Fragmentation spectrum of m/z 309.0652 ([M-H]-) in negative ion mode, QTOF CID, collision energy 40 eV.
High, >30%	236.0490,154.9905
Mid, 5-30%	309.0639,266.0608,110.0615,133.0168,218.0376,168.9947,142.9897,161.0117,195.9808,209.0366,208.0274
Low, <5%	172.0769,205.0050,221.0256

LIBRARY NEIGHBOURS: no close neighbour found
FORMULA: C14H15ClN2O4
FRAGMENTS: 266.0608 C13H13ClNO3-, 236.0490 C12H11ClNO2-, 218.0376 C12H9ClNO-, 209.0366 C12H5N2O2-, 195.9808 C8H3ClNO3-, 154.9905 C7H4ClO2-, 142.9897 C6H4ClO2-, 110.0615 C6H8NO-
SMILES: CN1C(=O)NC2c3cc(Cl)cc(O)c3OC13CCOCC23
